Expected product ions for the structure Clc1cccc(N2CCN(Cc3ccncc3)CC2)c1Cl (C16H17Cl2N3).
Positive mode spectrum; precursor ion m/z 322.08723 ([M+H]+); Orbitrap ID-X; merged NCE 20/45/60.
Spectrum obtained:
322.08755 999
188.00270 705
195.06840 189
135.09165 140
92.04934 118
143.08547 113
166.02925 103
153.03385 91
152.02603 43
128.06191 42
80.04934 39
106.06502 36
